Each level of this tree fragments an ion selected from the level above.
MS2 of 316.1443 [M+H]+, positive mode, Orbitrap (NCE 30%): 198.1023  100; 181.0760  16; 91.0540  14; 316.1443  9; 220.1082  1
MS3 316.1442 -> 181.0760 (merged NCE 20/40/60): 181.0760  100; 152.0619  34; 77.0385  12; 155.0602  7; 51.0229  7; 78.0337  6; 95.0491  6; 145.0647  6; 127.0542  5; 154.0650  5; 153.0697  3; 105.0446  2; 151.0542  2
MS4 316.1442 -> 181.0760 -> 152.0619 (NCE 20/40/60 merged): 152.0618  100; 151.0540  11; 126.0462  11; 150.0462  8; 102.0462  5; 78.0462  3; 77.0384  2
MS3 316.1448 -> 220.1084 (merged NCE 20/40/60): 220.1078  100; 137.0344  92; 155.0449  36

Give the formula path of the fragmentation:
C20H18N3O+ -(C8H9NO)-> C12H9N2+ -(HN2)-> C12H8+
1. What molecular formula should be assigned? C20H17N3O
2. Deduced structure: c1cccc(CC(=O)NN=C(c2ccccc2)c2cccnc2)c1
